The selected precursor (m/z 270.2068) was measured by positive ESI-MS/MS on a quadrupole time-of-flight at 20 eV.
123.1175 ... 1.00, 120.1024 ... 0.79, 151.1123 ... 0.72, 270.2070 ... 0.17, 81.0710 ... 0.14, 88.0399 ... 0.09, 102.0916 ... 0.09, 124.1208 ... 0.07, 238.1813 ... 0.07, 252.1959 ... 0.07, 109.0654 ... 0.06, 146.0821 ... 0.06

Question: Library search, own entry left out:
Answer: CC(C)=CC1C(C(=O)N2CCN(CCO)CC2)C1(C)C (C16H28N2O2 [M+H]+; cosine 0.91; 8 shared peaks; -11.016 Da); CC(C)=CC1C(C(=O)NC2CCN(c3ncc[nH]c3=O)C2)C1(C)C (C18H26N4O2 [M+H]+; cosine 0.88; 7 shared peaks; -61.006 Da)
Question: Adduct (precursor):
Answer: [M+H]+
Question: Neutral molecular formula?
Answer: C15H27NO3
Question: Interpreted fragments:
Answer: 151.1123 C10H15O+; 123.1175 C9H15+; 120.1024 C5H14NO2+
Question: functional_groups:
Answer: amide; alcohol; methoxy
Question: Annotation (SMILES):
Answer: COCC(O)CN(C)C(=O)C1C(C=C(C)C)C1(C)C
Question: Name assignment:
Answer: N-(2-hydroxy-3-methoxypropyl)-N,2,2-trimethyl-3-(2-methylprop-1-en-1-yl)cyclopropane-1-carboxamide
